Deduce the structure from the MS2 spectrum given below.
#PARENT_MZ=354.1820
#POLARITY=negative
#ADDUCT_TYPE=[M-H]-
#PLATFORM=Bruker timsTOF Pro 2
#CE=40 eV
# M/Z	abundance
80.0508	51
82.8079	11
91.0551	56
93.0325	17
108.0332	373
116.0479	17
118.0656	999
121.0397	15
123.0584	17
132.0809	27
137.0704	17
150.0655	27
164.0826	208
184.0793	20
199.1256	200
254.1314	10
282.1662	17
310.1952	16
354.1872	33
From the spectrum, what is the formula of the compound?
C20H25N3O3
Structural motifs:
carboxylic acid, tertiary amine, benzene ring, piperidine
Structure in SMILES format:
O=C(O)c1ccccc1CN1CCC(Cc2nc(C3CCC3)no2)CC1
Chemical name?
2-({4-[(3-cyclobutyl-1,2,4-oxadiazol-5-yl)methyl]piperidin-1-yl}methyl)benzoic acid
